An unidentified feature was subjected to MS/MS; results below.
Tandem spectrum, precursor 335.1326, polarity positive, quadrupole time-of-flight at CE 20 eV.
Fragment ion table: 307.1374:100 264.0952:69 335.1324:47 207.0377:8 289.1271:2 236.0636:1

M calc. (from [M+H]+): 335.1326 - 1.0073 = 334.1253 Da
10 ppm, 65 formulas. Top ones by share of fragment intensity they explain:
C11H14N10O3 +0.9 ppm, 100%
C16H16F2N4O2 +3.6 ppm, 100%
C10H18N6O7 +4.9 ppm, 100%
Tie-break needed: C16H16F2N4O2 = C11H14N10O3 on fragment coverage. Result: C16H16F2N4O2 (+3.6 ppm, RDBE 10).
Reading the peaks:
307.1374 C15H17F2N4O+, loss of carbon monoxide (CO)
264.0952 C13H12F2N3O+, loss of C3H5NO
207.0377 C10H5F2N2O+, loss of C6H12N2O
The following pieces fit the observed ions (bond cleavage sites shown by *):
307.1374 *NCCCN(C(=O)c1ccn(-c2cc(F)cc(F)c2)n1)C(*)C
207.0377 *C(=O)c1ccn(-c2cc(F)cc(F)c2)n1
With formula C16H16F2N4O2, the structure that explains the spectrum is CC1C(=O)NCCCN1C(=O)c1ccn(-c2cc(F)cc(F)c2)n1.
